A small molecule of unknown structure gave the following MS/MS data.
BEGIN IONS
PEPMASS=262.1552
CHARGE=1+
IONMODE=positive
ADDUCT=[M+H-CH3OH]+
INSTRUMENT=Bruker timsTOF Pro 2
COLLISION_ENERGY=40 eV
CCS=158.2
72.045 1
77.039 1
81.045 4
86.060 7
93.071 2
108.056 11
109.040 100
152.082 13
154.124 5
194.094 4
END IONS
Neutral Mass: 293.1739
Precursor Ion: C14H20N3O2+
Fragments: 194.094 C9H12N3O2+, 154.124 C9H16NO+, 152.082 C7H10N3O+, 109.040 C5H5N2O+, 108.056 C5H6N3+, 86.060 C4H8NO+, 81.045 C4H5N2+
Formula: C15H23N3O3
Rdbe: 6
Groups: amide, methoxy, morpholine, imidazole
Smiles: COC1CCCC1C1COCCN1C(=O)c1c[nH]c(C)n1
